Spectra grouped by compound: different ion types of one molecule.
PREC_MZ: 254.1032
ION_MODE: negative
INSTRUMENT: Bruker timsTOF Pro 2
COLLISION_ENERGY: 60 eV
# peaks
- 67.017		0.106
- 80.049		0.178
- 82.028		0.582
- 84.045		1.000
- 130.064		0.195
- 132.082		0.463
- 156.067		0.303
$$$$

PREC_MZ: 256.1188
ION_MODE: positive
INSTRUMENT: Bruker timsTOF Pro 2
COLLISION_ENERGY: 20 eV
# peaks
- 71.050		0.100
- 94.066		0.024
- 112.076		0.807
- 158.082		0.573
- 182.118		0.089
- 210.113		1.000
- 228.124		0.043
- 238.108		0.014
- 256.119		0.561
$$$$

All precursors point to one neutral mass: 255.1105 from 254.1032 as [M-H]-; 255.1115 from 256.1188 as [M+H]+.
Q: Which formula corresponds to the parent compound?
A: C12H17NO5
Q: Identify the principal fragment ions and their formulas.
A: from the [M-H]- precursor, 156.067 C7H10NO3-, 132.082 C9H10N-, 130.064 C6H10O3-, 84.045 C4H6NO-, 80.049 C5H6N-
Q: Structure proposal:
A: O=C(O)C1CC2OCCC2N1C(=O)C1CCCO1
Q: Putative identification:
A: (3aRS,5RS,6aRS)-4-[(2S)-oxolane-2-carbonyl]-hexahydro-2H-furo[3,2-b]pyrrole-5-carboxylic acid
